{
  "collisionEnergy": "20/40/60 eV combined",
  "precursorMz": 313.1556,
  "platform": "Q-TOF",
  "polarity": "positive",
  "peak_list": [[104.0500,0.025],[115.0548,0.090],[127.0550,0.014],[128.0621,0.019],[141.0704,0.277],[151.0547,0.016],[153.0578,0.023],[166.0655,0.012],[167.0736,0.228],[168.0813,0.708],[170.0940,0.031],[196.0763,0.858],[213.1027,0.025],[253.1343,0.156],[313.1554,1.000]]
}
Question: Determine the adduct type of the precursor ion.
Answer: [M+H]+
Question: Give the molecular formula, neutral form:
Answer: C18H20N2O3
Question: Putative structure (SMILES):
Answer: COC(=O)C(C)(C)NC(=O)c1ccc(-c2ccccc2)nc1C
